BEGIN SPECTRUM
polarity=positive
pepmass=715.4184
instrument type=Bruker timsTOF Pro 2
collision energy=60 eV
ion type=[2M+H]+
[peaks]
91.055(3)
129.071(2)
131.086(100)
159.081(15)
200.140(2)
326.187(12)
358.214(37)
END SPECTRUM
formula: C20H27N3O3
smiles: c1ccc(C)c(C2(C(=O)N3CCC4C(C3)NC(=O)N4CCOC)CC2)c1
